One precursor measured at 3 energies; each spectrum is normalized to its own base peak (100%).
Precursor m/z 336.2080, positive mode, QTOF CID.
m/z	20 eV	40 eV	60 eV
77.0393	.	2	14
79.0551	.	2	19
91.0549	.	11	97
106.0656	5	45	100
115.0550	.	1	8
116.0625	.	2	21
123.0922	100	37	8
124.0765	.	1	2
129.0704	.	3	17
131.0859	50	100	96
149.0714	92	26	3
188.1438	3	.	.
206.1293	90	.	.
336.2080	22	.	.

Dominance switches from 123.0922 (C7H11N2+) to 106.0656 (C7H8N+) across the collision energy range.
Which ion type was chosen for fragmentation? [M+H]+. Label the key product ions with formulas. 206.1293 C11H16N3O+, 149.0714 C8H9N2O+, 131.0859 C10H11+, 129.0704 C10H9+, 123.0922 C7H11N2+, 116.0625 C9H8+, 106.0656 C7H8N+, 91.0549 C7H7+. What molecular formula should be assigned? C21H25N3O. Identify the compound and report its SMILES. Cc1cccc(CNC(=O)N(C2CC2)C2CCCc3ccccc32)n1. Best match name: 1-cyclopropyl-3-[(6-methylpyridin-2-yl)methyl]-1-(1,2,3,4-tetrahydronaphthalen-1-yl)urea.
